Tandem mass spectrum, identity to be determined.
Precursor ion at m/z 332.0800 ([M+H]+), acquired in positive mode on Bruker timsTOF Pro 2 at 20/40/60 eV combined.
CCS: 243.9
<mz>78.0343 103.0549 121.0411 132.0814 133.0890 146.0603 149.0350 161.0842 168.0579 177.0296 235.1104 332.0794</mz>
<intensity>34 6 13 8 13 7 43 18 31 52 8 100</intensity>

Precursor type [M+H]+; M(neutral) = 332.0800 - 1.0073 = 331.0727 Da.
74 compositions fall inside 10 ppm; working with C16H14ClN3O3 (+1.1 ppm; RDBE 11).
Consistent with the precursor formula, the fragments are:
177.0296 C8H5N2O3+, loss of C8H10ClN
168.0579 C9H11ClN+, loss of C7H4N2O3
149.0350 C7H5N2O2+, loss of C9H10ClNO
146.0603 C9H8NO+, loss of C7H7ClN2O2
133.0890 C9H11N+, loss of C7H4ClN2O3
132.0814 C9H10N+, loss of C7H5ClN2O3
103.0549 C8H7+, loss of C8H8ClN3O3
Correct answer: Cc1cc(C)c(NC(=O)Cn2c(=O)oc3cccnc32)c(Cl)c1 with formula C16H14ClN3O3
